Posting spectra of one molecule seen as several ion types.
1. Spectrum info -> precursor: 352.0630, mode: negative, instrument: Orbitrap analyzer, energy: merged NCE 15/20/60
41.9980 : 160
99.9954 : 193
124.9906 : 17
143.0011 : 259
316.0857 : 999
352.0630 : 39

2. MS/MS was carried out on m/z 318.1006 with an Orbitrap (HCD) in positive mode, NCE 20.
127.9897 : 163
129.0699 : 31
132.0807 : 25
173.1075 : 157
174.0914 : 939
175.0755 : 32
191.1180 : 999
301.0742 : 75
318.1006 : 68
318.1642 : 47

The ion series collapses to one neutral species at 317.0936 from 352.0630 as [M+Cl]-, 317.0933 from 318.1006 as [M+H]+.
Q: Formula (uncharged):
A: C16H16ClN3O2
Q: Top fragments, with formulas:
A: from the [M+Cl]- precursor, 316.0857 C16H15ClN3O2-; 143.0011 C5H4ClN2O-; 99.9954 C4H3ClN-; 41.9980 CNO-
Q: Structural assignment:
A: O=C1CCC(NC(=O)c2cc(Cl)c[nH]2)C(c2ccccc2)N1
